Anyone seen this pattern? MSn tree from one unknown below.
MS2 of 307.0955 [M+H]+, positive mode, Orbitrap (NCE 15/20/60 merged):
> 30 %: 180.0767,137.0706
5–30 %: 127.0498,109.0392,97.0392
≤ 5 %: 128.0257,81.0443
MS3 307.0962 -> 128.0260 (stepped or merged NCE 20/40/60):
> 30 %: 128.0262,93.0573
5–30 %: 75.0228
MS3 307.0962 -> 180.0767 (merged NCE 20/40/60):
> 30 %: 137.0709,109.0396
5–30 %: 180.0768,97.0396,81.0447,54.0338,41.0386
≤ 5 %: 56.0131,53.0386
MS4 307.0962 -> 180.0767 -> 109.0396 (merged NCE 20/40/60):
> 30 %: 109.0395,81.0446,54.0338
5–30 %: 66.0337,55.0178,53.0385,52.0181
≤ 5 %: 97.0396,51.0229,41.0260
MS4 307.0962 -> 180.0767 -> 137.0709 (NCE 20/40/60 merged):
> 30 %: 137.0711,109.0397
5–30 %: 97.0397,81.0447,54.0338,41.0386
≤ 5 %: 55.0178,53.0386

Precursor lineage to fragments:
C14H16ClN4O2+ -(C8H9N3O2)-> C6H7ClN+
C14H16ClN4O2+ -(C6H6ClN)-> C8H10N3O2+ -(C3H5NO)-> C5H5N2O+
C14H16ClN4O2+ -(C6H6ClN)-> C8H10N3O2+ -(CHNO)-> C7H9N2O+
Molecular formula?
C14H15ClN4O2
Report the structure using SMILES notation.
O=C(NCCCn1ncccc1=O)Nc1ccc(Cl)cc1
